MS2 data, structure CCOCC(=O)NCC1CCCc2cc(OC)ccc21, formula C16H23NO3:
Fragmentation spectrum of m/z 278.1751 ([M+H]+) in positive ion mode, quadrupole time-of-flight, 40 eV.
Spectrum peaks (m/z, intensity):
# ABUNDANT
175.1125,160.0891,146.0733
# LESS ABUNDANT
121.0657,147.0808,145.0656,91.0547,133.0657
Ion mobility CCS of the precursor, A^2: 165.7
